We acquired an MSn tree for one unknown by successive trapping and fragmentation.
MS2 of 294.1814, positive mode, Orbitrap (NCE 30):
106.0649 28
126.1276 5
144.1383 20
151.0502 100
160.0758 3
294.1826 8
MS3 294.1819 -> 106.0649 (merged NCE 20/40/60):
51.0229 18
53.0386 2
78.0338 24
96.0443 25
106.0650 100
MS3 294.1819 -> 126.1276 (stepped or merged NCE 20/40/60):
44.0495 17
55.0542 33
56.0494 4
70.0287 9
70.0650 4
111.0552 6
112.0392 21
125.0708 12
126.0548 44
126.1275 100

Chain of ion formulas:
C15H24N3O3+ -(C8H16N2O3)-> C7H8N+
C15H24N3O3+ -(C7H8N2O3)-> C8H16N+
1. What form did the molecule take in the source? [M+H]+
2. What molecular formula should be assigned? C15H23N3O3
3. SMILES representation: COc1cc(NC(=O)N2CCC(O)CC(C)(C)C2)ccn1
